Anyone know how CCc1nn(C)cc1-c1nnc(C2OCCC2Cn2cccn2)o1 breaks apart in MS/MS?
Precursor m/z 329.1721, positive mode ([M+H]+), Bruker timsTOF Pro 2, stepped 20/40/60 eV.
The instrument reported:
329.173=100, 261.135=72, 83.049=43, 81.045=8, 151.087=8, 136.087=8, 137.071=6, 96.044=6
CCS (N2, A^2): 181.1
